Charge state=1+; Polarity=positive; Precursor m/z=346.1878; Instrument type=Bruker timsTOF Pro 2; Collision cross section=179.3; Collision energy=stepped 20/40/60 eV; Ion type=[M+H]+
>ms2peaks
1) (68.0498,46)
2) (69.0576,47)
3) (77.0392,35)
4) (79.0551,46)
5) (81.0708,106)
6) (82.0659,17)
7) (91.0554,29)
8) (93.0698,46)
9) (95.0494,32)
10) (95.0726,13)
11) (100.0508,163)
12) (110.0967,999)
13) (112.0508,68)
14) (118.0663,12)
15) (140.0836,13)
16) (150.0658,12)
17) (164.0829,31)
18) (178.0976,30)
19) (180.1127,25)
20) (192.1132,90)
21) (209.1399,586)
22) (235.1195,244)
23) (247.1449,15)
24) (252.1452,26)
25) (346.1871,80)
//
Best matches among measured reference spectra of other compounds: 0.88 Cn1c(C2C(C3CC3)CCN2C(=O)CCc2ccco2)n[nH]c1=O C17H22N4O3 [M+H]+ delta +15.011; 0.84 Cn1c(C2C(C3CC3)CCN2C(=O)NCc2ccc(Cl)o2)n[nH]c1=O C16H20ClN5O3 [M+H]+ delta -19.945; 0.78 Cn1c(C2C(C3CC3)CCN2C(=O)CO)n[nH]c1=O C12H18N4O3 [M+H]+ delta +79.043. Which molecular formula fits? C17H23N5O3. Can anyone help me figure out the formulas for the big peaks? 235.1195 C11H15N4O2+; 209.1399 C10H17N4O+; 192.1132 C10H14N3O+; 112.0508 C4H6N3O+; 110.0967 C7H12N+; 100.0508 C3H6N3O+; 93.0698 C7H9+; 81.0708 C6H9+. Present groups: urea, pyrrolidine, furan. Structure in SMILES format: Cn1c(C2C(C3CC3)CCN2C(=O)NCCc2ccco2)n[nH]c1=O.
